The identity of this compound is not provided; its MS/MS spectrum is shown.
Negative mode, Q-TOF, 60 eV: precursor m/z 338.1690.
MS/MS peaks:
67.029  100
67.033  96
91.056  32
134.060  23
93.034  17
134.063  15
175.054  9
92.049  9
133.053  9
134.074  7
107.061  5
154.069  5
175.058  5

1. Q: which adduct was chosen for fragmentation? [M-H]-
2. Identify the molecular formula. C17H23F2N3O2
3. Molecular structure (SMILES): OC1CC(Cn2ccnc2)CC1NC(=O)C1CC2(C1)CC(F)(F)C2
